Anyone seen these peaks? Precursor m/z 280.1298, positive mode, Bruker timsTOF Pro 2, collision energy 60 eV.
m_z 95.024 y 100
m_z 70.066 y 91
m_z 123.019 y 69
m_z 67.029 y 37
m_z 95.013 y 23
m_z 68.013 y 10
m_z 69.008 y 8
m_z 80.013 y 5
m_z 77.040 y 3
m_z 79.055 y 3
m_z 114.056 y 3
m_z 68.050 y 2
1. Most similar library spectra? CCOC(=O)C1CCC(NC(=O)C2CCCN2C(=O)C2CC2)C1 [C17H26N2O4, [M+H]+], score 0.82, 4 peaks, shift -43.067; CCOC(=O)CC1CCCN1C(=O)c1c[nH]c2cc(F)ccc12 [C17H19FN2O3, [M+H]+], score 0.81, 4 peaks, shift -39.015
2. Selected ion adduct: [M+H]+
3. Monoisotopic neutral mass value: 279.1219
4. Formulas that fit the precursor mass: C13H17N3O4 (+2.2 ppm), C11H19F2N3OS (+3.0 ppm), C11H22NO5P (-3.7 ppm); 18 CHNOPSFCl formulas within 10 ppm
5. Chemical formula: C13H17N3O4
6. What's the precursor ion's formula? C13H18N3O4+
7. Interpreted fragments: 123.019 C5H3N2O2+; 95.024 C4H3N2O+; 70.066 C4H8N+
8. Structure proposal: CCCn1nc(C(=O)N2CCCC2C(=O)O)ccc1=O
